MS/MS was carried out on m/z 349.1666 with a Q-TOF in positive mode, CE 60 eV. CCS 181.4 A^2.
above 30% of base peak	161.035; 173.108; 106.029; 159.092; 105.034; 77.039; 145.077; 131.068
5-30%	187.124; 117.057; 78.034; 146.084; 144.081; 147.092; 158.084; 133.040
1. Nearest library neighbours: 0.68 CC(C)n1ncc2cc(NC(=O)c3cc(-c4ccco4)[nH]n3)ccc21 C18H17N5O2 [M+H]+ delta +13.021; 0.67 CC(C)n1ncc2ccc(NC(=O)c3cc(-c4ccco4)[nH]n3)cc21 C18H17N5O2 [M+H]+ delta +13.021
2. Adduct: [M+H]+
3. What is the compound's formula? C20H20N4O2
4. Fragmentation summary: 173.108 C11H13N2+, 161.035 C8H5N2O2+, 106.029 C6H4NO+
5. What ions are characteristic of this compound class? 77.039 = phenyl
6. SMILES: Cc1cccc2c1N(C1CC1)CCN2C(=O)c1cc(-c2ccco2)[nH]n1
